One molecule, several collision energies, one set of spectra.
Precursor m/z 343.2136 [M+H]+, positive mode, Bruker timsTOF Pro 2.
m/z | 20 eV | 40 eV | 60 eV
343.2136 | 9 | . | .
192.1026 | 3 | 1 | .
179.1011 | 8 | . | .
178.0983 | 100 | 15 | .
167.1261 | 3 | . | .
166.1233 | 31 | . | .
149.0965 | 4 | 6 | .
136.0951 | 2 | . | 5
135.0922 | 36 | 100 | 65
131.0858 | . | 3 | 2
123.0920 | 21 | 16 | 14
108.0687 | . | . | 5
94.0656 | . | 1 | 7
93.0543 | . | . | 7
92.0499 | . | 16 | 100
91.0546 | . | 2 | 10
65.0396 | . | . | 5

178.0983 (C9H12N3O+) rules the low-energy spectrum, and 92.0499 (C6H6N+) rules the high-energy one.
- Give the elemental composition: C19H26N4O2
- Candidate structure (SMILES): CCc1ccc(C2CCCN2C(=O)NCc2cccnc2N(C)C)o1
